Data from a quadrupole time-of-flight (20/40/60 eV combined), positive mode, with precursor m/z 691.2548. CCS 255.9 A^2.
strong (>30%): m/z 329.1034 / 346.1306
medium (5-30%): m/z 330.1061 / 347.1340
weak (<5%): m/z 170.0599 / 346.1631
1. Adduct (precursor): [2M+H]+
2. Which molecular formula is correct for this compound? C19H15N5O2
3. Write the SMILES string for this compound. Cc1ccc2cc(C(=O)Nc3ccc4[nH]nc(C(N)=O)c4c3)ccc2n1
